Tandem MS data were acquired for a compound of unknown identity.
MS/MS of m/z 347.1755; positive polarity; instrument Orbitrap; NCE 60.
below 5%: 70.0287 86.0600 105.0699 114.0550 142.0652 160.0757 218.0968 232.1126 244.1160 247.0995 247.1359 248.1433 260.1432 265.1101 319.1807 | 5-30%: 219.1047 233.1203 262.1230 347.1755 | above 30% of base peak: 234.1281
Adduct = [M+H]+
Neutral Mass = 346.1681
Fragments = 234.1281 C17H16N+; 233.1203 C17H15N+; 219.1047 C16H13N+
Formula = C22H22N2O2
Smiles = c1(-c2ccc(C)cc2)cc(C(=O)N2CCOCC2)c2cccc(C)c2n1
